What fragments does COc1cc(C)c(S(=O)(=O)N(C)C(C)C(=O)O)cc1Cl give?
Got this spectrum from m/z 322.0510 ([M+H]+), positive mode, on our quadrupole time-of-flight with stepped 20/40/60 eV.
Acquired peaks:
# Major
105.0341 [C7H5O+] 125.0158 [C7H6Cl+] 155.0265 [C8H8ClO+] 218.9883 [C8H8ClO3S+] 276.0465 [C11H15ClNO3S+]
# Moderate
77.0396 [C6H5+] 89.0393 [C7H5+] 91.0547 [C7H7+] 99.0001 112.0078 140.0031 171.0214
# Minor
138.0226 [C3H8NO3S+] 143.0267 [C7H8ClO+] 157.0419 [C8H10ClO+] 183.0327
